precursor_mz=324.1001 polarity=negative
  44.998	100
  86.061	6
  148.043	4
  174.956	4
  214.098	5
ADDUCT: [M+HCOO]-
CANDIDATE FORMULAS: C13H14FN3O3 (-0.1 ppm), C7H15FN7O2P (+3.6 ppm), C10H15F2N3O4 (-4.2 ppm), C8H14F5N3O2 (+4.6 ppm); 15 CHNOPSFCl formulas within 5 ppm
FORMULA: C13H14FN3O3
PRECURSOR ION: C14H15FN3O5-
FRAGMENTS: 214.098 C12H12N3O-, 86.061 C4H8NO-
RDBE: 8
GROUPS: amide; benzene ring; aryl fluoride
SMILES: CN(C)C(=O)Cn1c(Cc2ccc(F)cc2)noc1=O
INSTRUMENT: Orbitrap ID-X
COLLISION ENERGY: 20% (normalized)
